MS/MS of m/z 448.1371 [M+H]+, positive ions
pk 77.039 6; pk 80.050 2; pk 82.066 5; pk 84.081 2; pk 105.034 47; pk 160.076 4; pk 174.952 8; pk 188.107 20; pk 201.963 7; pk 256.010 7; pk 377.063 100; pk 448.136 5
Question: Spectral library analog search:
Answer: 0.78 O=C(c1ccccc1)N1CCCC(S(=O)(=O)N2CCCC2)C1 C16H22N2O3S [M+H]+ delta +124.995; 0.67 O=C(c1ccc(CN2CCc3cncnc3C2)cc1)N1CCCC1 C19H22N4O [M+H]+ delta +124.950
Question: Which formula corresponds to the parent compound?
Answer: C21H25N3O4S2
Question: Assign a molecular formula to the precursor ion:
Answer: C21H26N3O4S2+
Question: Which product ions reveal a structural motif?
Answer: 105.034 = benzoyl, 84.081 = tetrahydropyridinium (piperidine type), 77.039 = phenyl
Question: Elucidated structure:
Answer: O=C(NC1CCN(C(=O)c2sccc2S(=O)(=O)N2CCCC2)CC1)c1ccccc1
Question: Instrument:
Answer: Bruker timsTOF Pro 2
Question: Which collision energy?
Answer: stepped 20/40/60 eV
Question: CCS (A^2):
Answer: 200.1
